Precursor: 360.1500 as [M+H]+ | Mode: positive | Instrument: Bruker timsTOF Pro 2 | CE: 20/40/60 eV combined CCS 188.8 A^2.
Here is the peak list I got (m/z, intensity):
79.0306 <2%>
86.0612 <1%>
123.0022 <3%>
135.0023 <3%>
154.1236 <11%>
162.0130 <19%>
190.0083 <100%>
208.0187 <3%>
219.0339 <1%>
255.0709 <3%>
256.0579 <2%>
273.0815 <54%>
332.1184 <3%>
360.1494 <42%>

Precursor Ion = C17H22N5O2S+
Fragments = 273.0815 C13H13N4OS+, 255.0709 C13H11N4S+, 190.0083 C8H4N3OS+, 162.0130 C7H4N3S+, 154.1236 C9H16NO+
Formula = C17H21N5O2S
Groups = amide, tertiary amine, morpholine, pyrrolidine, thiazole
Smiles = CC1C(N2CCOCC2)CCN1C(=O)c1csc(-c2cnccn2)n1
